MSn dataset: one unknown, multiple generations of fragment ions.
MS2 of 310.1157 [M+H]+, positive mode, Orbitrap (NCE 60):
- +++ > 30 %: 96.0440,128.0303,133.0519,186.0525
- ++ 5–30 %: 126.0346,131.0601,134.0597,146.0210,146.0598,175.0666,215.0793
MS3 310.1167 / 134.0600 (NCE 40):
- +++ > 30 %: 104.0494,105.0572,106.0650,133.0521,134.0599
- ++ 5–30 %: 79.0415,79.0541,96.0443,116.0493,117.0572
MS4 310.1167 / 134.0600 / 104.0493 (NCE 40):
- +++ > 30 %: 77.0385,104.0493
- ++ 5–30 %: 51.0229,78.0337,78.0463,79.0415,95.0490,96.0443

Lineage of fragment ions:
C15H15F3N3O+, minus C7H7F3N2 gives C8H8NO+, minus CH2O gives C7H6N+
FORMULA	C15H14F3N3O
SMILES	FC(F)(F)c1cccnc1N1CC(COc2cccnc2)C1
